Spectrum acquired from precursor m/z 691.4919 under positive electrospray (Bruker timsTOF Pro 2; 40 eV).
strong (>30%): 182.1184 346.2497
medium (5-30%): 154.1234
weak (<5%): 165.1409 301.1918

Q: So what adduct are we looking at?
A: [2M+H]+
Q: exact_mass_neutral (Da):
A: 345.2416
Q: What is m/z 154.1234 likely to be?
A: C9H16NO+
Q: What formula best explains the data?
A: C20H31N3O2
Q: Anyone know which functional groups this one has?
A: amide, tertiary amine, benzene ring, pyrrolidine
Q: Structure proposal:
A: Cc1cc(CN(C)C)cc(NC(=O)C2CCCN2C(=O)C(C)(C)C)c1
